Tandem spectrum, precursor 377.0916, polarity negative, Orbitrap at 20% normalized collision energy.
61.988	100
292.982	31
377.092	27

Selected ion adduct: [M+Cl]-. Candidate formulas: C13H21F3N2O3S (-0.9 ppm), C15H22ClF3O3 (+3.6 ppm), C21H23ClS (+3.8 ppm); 34 CHNOPSFCl formulas within 5 ppm. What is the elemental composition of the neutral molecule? C13H21F3N2O3S. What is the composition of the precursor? C13H21ClF3N2O3S-. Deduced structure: CC(C)NC(=O)CN1CC2C(C(F)(F)F)(CCCS2(=O)=O)C1.
